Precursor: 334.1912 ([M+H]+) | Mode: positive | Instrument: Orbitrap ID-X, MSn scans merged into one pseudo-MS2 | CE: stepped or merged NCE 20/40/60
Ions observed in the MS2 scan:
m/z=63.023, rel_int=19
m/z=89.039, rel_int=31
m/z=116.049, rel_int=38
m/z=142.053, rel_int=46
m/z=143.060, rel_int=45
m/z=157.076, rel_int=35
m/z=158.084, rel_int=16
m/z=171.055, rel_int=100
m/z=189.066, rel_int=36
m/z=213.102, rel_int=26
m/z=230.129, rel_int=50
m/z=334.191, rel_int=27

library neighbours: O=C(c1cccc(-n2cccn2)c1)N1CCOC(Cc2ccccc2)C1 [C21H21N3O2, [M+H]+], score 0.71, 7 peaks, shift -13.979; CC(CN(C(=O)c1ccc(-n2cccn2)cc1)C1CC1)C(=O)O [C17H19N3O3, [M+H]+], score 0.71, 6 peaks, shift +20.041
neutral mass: 333.1841
formula: C21H23N3O
fragments: 230.129 C13H16N3O+; 171.055 C10H7N2O+; 143.060 C9H7N2+; 142.053 C9H6N2+; 116.049 C8H6N+
name: N-(1-PHENYLETHYL)-1-PROPYL-4-(PYRIDIN-4-YL)-1H-PYRROLE-2-CARBOXAMIDE
smiles: CCCn1cc(-c2ccncc2)cc1C(=O)NC(C)c1ccccc1
